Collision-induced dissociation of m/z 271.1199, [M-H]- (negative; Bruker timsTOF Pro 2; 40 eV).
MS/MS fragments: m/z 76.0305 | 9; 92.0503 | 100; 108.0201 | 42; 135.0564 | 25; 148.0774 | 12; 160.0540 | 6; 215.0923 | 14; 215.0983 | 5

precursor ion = C14H15N4O2-
formula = C14H16N4O2
smiles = CCC(=O)Nc1cccc(C(=O)Nc2ccn(C)n2)c1
